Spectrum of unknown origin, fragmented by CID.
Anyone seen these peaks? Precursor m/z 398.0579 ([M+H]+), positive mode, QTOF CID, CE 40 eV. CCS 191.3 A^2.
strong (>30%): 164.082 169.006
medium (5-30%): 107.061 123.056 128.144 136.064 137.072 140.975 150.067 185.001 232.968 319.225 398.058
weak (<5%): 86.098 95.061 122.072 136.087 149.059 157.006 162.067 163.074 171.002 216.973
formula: C16H16ClN3O5S
groups: sulfonamide; benzene ring; pyrimidine; aryl chloride
smiles: Cn1cnc2c(c1=O)CCN(S(=O)(=O)c1cc3c(cc1Cl)OCCO3)C2
